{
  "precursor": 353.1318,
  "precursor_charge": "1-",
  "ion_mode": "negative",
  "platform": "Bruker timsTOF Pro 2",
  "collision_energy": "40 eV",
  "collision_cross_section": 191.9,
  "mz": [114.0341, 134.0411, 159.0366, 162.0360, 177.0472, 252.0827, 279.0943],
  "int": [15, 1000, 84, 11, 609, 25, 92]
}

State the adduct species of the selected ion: [M-H]-
What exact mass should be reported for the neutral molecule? 354.1380
Major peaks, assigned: 279.0943 C17H12FN2O-, 177.0472 C9H6FN2O-, 159.0366 C9H4FN2-, 134.0411 C8H5FN-
What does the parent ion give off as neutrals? C3H6O2 (C3H6O2 (methyl acetate or propionic acid)) to 279.0943
Neutral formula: C20H19FN2O3
Top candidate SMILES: c12ccc(F)cc1cc(C(=O)NC(CC(=O)OC)c1ccc(C)cc1)[nH]2
